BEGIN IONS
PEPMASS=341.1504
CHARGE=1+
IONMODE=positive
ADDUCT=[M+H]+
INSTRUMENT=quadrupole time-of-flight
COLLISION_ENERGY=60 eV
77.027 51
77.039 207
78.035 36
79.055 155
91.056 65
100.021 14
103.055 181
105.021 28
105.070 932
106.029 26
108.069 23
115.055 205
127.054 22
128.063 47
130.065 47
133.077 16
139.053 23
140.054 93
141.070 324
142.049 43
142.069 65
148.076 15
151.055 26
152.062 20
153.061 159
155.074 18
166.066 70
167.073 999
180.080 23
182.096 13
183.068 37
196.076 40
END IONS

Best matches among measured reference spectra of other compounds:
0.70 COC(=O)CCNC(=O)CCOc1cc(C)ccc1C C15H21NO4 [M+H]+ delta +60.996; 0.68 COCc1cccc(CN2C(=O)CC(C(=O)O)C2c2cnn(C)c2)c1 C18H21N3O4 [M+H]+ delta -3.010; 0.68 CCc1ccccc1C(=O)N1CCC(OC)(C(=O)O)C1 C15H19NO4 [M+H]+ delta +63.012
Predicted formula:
C19H20N2O4
Fragment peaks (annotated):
167.073 C12H9N+; 141.070 C11H9+; 105.070 C8H9+
What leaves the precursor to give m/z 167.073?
C7H12NO4
Canonical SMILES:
O=C(O)c1ccc(C(=O)N(CCc2ccccc2)C2CCOC2)cn1
Putative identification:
5-[(oxolan-3-yl)(2-phenylethyl)carbamoyl]pyridine-2-carboxylic acid
